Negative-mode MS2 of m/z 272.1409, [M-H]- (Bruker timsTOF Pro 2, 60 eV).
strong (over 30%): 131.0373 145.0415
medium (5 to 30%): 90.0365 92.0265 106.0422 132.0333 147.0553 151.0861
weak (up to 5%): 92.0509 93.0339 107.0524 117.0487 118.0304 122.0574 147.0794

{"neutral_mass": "273.1477", "fragments": "147.0553 C8H7N2O-; 132.0333 C7H4N2O-; 118.0304 C7H4NO-; 107.0524 C7H7O-; 106.0422 C5H4N3-; 93.0339 C6H5O-; 92.0509 C6H6N-; 92.0265 C4H2N3-", "formula": "C15H19N3O2", "rdbe": "8", "groups": "phenol; aniline nitrogen; benzene ring", "smiles": "Oc1cccc(CNc2nnc(C3CCCCC3)o2)c1", "name": "3-{[(5-cyclohexyl-1,3,4-oxadiazol-2-yl)amino]methyl}phenol"}
